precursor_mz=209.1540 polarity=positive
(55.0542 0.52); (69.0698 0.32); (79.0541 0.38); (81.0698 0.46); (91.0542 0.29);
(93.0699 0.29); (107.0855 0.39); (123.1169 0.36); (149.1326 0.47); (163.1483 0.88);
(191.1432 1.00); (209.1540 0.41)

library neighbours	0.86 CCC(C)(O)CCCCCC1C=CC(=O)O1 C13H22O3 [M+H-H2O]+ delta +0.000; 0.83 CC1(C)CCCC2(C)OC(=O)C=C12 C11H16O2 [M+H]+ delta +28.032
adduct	[M+H-H2O]+
candidate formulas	C13H22O3 (+1.7 ppm)
formula	C13H22O3
class	Fatty alcohols
name	(2S)-2-[(6S)-7-hydroxy-6-methyloctyl]-2H-furan-5-one
smiles	CC(O)C(C)CCCCCC1C=CC(=O)O1
main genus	Streptomyces
instrument	Orbitrap ID-X, MSn scans merged into one pseudo-MS2
collision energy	NCE 15/20/40/60 merged
